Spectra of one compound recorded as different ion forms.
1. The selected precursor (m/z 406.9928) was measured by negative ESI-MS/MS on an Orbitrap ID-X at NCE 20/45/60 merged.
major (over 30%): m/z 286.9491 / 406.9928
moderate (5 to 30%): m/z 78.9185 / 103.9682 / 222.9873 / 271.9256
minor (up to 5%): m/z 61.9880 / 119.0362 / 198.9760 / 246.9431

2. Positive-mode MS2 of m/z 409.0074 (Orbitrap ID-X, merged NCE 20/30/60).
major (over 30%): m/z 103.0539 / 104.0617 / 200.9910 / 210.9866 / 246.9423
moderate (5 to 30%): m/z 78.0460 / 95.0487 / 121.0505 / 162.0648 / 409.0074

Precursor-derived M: 408.0001 from 406.9928 as [M-H]-, 408.0001 from 409.0074 as [M+H]+.
Formula	C14H13BrN6O2S
Fragments	from the [M-H]- precursor, 78.9185 Br-
Smiles	CCc1cc(S(=O)(=O)Nc2ncnn2-c2ncccn2)ccc1Br
